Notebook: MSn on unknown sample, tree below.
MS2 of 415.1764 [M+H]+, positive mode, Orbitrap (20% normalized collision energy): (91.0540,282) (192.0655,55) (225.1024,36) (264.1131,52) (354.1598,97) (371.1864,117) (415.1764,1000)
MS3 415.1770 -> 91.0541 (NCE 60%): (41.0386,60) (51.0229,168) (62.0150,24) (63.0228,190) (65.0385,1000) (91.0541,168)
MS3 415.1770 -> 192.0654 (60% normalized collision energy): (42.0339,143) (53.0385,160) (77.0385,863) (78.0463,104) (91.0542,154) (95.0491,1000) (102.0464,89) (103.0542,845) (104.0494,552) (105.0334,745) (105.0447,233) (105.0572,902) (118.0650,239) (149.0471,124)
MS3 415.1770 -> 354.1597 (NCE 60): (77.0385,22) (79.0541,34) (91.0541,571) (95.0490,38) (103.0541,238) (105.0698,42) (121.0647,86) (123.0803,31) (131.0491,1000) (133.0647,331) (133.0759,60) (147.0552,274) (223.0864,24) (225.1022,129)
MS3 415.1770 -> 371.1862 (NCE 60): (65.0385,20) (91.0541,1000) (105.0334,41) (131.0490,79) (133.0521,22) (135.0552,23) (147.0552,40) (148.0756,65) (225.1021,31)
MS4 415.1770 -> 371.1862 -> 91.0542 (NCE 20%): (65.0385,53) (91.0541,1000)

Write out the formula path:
C24H23N4O3+ -(C17H16N4O3)-> C7H7+
C24H23N4O3+ -(C14H13N3)-> C10H10NO3+
C24H23N4O3+ -(CH3NO2)-> C23H20N3O+
C24H23N4O3+ -(CO2)-> C23H23N4O+ -(C16H16N4O)-> C7H7+
{"formula": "C24H22N4O3", "smiles": "c1cccc(COC(=O)NC(C)c2ccc(C(=O)Nc3ccnc4[nH]ccc34)cc2)c1"}
